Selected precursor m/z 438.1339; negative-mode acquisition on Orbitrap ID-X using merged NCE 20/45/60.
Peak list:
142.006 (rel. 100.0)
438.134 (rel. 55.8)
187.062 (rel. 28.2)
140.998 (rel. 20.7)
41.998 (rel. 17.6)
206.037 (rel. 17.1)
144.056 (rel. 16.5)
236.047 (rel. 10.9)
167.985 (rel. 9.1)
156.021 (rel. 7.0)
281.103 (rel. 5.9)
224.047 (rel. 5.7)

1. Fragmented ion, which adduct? [M-H]-
2. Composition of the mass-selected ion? C22H21ClN5O3-
3. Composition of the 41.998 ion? CNO-
4. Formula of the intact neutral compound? C22H22ClN5O3
5. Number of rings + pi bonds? 14
6. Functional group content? amide; methoxy; benzene ring; pyridine; piperidine; pyrazole; aryl chloride
7. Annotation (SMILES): COc1ccc(Cl)cc1NC(=O)C1CCCN(C(=O)c2cc(-c3ccccn3)n[nH]2)C1
8. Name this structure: N-(5-CHLORO-2-METHOXYPHENYL)-1-[5-(PYRIDIN-2-YL)-1H-PYRAZOLE-3-CARBONYL]PIPERIDINE-3-CARBOXAMIDE
